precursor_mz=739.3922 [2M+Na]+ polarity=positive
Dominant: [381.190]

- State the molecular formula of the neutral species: C19H26N4O3
- Write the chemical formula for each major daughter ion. 381.190 C19H26N4NaO3+
- MS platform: Bruker timsTOF Pro 2
- Collision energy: 40 eV
- Collision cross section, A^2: 268.2
